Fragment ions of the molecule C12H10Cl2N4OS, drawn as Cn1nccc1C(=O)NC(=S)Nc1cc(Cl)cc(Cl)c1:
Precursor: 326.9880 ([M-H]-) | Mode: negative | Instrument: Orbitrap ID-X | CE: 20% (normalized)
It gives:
268.005 (132), 124.051 (999, C5H6N3O-), 57.975 (42, CNS-), 41.998 (108, CNO-)
